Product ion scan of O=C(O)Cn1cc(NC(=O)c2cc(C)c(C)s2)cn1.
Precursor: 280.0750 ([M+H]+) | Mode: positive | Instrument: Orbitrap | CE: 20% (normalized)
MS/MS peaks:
faint (up to 5%): m/z 168.040 [C6H6N3O3+]
moderate (5 to 30%): m/z 113.042 [C6H9S+]
intense (over 30%): m/z 280.075 [C12H14N3O3S+], 139.021 [C7H7OS+], 234.070 [C11H12N3OS+]
